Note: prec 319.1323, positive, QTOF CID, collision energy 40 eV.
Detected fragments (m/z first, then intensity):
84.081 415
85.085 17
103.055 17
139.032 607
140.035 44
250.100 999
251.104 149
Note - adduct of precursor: [M+H]+. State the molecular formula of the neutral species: C16H19ClN4O. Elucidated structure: c1(CC(=O)N2CCCC2Cn2ccnn2)cccc(C)c1Cl. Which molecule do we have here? 2-(2-chloro-3-methylphenyl)-1-[(2S)-2-[(1H-1,2,3-triazol-1-yl)methyl]pyrrolidin-1-yl]ethan-1-one.
